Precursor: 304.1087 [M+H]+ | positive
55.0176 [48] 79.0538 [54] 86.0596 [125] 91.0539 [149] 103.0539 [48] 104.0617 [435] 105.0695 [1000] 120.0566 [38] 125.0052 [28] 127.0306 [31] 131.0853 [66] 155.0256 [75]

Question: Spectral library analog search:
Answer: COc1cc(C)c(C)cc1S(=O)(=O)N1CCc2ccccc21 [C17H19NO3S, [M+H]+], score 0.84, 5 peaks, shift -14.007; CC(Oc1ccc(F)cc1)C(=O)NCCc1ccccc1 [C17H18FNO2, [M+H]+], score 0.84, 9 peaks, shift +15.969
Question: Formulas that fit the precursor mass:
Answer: C10H14F5N3O2 (+2.7 ppm), C17H18ClNO2 (-3.9 ppm), C10H17N5O4S (+4.3 ppm), C10H17F4N3OS (-4.7 ppm); 27 CHNOPSFCl formulas within 5 ppm
Question: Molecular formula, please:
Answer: C17H18ClNO2
Question: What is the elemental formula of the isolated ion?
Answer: C17H19ClNO2+
Question: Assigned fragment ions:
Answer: 155.0256 C8H8ClO+; 105.0695 C8H9+; 104.0617 C8H8+; 91.0539 C7H7+; 86.0596 C4H8NO+
Question: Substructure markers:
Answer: 91.0539 = benzyl/tropylium
Question: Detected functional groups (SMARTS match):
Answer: amide, benzene ring, aryl chloride
Question: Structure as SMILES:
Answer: CC(Oc1ccccc1Cl)C(=O)NCCc1ccccc1
Question: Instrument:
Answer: Orbitrap ID-X
Question: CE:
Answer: 60% (normalized)
